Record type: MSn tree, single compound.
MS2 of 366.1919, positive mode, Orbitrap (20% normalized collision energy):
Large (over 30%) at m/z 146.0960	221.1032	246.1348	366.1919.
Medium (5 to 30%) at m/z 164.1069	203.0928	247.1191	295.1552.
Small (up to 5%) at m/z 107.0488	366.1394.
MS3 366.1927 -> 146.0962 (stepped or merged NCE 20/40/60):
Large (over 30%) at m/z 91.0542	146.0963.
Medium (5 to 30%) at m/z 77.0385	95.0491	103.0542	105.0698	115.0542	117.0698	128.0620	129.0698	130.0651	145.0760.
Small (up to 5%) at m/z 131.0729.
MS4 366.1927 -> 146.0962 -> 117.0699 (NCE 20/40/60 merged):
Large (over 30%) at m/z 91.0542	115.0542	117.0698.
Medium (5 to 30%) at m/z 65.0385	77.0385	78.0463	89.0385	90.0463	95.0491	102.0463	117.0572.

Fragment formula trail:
C20H24N5O2+ -(C10H12N4O2)-> C10H12N+ -(CH3N)-> C9H9+
- Fragmented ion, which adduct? [M+H]+
- Formula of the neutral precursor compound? C20H23N5O2
- Annotated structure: c1c(-c2c(C)nn(C)c2C)n[nH]c1C(=O)N1CCOC(c2ccccc2)C1
